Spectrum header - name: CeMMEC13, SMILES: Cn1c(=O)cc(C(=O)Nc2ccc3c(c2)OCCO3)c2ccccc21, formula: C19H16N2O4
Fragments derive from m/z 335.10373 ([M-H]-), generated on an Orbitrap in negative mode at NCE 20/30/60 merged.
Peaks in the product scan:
m/e: 144.04518; 158.06066; 160.04021; 307.07126; 335.10240
int: 15; 51; 9; 30; 100
ion: C9H6NO-; C10H8NO-; C9H6NO2-; C17H11N2O4-; C19H15N2O4-
